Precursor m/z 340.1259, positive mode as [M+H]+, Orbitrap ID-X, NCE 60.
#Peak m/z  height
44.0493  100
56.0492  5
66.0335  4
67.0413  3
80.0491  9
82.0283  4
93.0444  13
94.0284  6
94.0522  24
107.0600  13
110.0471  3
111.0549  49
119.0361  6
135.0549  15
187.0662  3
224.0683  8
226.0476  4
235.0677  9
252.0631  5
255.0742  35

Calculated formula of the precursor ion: C16H17F3N3O2+
Can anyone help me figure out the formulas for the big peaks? 255.0742 C12H10F3N2O+, 135.0549 C7H7N2O+, 111.0549 C5H7N2O+, 107.0600 C6H7N2+, 94.0522 C5H6N2+, 93.0444 C5H5N2+, 80.0491 C5H6N+, 44.0493 C2H6N+
Neutral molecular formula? C16H16F3N3O2
IHD? 9
Q: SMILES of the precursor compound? CC(N)CC(=O)Nc1ccc(Oc2ccc(C(F)(F)F)cc2)nc1
